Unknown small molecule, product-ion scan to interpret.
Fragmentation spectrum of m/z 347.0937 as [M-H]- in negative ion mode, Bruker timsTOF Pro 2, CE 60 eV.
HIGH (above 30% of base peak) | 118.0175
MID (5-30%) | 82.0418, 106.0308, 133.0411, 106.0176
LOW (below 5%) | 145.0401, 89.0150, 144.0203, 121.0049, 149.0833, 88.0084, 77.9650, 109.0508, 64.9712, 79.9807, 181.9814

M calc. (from [M-H]-): 347.0937 + 1.0073 = 348.1010 Da
Neutral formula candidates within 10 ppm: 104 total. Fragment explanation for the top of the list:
C14H22ClN2O4P +1.2 ppm, 98%
C14H16N6O3S +1.5 ppm, 100%
C11H17FN6O4S -1.8 ppm, 100%
C12H18FN4O5P +3.1 ppm, 98%
C12H21N4O4PS -3.3 ppm, 99%
Candidate C14H16N6O3S preferred (+1.5 ppm, RDBE 10); candidates such as C11H17FN6O4S achieve the same coverage only with more heteroatom kinds.
Formulas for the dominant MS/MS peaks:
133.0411 C7H5N2O-, loss of C7H10N4O2S
89.0150 C5HN2-, loss of C9H14N4O3S
82.0418 C3H4N3-, loss of C11H11N3O3S
Cleavage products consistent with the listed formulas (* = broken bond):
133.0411 *c1cnc2onc(C)c2c1
82.0418 *c1nc(C)nn1*
Thus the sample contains 3-methyl-N-{2-methyl-5H,6H,7H,8H-[1,2,4]triazolo[1,5-a]pyridin-8-yl}-[1,2]oxazolo[5,4-b]pyridine-5-sulfonamide (C14H16N6O3S), drawn as n12nc(C)nc1C(NS(=O)(=O)c1cnc3onc(C)c3c1)CCC2.
